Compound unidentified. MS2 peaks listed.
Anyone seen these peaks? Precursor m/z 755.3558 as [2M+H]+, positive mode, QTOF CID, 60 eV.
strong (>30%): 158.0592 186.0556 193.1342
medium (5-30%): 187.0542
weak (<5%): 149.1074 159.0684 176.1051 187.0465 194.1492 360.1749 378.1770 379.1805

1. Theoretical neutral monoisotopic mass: 377.1739
2. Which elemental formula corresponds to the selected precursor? C44H47N6O6+
3. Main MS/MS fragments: 193.1342 C11H17N2O+, 186.0556 C11H8NO2+, 158.0592 C10H8NO+
4. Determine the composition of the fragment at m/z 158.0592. C10H8NO+
5. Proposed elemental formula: C22H23N3O3
6. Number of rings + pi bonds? 13
7. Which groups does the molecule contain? amide; aniline nitrogen; benzene ring; pyridine; morpholine
8. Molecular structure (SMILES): Cc1c(NC(=O)Cc2cc3ccccc3[nH]c2=O)cccc1N1CCOCC1
